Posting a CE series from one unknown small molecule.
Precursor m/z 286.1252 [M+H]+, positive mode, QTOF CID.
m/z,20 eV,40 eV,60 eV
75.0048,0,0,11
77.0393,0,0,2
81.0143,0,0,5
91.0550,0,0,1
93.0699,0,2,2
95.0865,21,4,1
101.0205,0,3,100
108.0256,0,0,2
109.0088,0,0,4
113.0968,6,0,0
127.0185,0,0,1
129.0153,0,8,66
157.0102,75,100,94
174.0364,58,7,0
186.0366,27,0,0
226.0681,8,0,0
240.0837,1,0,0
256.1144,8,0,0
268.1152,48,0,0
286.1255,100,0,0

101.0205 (C5H3F2+) becomes the base peak at high energy, while 286.1255 (C14H18F2NO3+) holds that role at low energy.
MS2 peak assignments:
268.1152 C14H16F2NO2+, 186.0366 C8H6F2NO2+, 174.0364 C7H6F2NO2+, 157.0102 C7H3F2O2+, 129.0153 C6H3F2O+, 101.0205 C5H3F2+, 95.0865 C7H11+
Predicted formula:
C14H17F2NO3
What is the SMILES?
O=C(NCCC1CCCCO1)c1c(F)ccc(O)c1F
